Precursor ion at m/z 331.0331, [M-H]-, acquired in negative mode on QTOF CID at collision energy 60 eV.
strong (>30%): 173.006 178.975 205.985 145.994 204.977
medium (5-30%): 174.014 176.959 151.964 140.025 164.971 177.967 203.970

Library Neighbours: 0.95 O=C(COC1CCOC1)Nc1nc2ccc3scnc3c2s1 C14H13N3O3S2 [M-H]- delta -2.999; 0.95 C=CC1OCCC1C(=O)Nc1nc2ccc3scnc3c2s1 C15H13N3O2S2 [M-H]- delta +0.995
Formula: C14H12N4O2S2
Fragments: 205.985 C8H4N3S2-; 203.970 C8H2N3S2-
Smiles: CN1CC(C(=O)Nc2nc3ccc4scnc4c3s2)CC1=O
